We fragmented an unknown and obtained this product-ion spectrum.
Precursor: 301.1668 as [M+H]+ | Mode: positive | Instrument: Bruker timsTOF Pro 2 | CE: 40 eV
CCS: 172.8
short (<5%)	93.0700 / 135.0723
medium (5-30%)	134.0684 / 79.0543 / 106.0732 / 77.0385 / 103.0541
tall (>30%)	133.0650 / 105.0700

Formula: C16H20N4O2
Smiles: c1cc(C)cc(C)c1C(=O)N1CCC(c2nnc(N)o2)CC1
